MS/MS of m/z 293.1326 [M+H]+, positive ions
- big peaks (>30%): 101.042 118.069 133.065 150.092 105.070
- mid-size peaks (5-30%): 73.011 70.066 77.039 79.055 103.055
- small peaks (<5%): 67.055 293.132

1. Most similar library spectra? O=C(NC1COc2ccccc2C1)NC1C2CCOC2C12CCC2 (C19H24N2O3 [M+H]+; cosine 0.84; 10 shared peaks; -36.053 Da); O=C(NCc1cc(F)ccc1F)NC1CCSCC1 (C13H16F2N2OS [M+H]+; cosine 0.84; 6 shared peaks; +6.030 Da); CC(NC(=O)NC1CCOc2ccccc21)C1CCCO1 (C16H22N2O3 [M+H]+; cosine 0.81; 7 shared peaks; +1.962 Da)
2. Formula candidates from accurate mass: C15H20N2O2S (+2.7 ppm), C12H18F6O (-2.9 ppm), C14H22ClFO3 (+4.0 ppm); 29 CHNOPSFCl formulas within 10 ppm
3. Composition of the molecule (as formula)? C15H20N2O2S
4. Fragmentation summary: 150.092 C9H12NO+, 133.065 C9H9O+, 118.069 C5H12NS+, 105.070 C8H9+, 101.042 C5H9S+, 77.039 C6H5+, 73.011 C3H5S+, 70.066 C4H8N+
5. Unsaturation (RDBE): 7
6. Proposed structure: CSC1(CNC(=O)NC2COc3ccccc3C2)CC1
7. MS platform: Bruker timsTOF Pro 2
8. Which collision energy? stepped 20/40/60 eV
9. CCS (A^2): 169.4
